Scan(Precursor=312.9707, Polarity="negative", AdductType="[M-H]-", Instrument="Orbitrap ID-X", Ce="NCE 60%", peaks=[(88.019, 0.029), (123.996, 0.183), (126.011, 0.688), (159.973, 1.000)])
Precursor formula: C13H8Cl3N2O-. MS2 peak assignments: 159.973 C6H4Cl2N-, 126.011 C6H5ClN-, 123.996 C6H3ClN-. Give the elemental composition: C13H9Cl3N2O. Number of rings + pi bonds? 9. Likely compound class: Benzene and substituted derivatives / Halobenzenes. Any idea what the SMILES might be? Clc1cc(NC(=O)Nc2ccc(Cl)cc2)ccc1Cl. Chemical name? Triclocarban.
